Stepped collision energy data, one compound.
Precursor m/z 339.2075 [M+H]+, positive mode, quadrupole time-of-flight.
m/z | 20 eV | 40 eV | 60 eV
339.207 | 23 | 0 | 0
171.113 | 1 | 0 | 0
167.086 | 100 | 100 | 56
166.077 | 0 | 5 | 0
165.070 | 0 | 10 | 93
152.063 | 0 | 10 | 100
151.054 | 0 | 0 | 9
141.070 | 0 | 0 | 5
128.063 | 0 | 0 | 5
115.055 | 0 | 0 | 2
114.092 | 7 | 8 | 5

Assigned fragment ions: 167.086 C13H11+, 165.070 C13H9+. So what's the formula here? C21H26N2O2. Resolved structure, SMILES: CN(C(=O)CN1CCC(O)CC1)C(c1ccccc1)c1ccccc1.
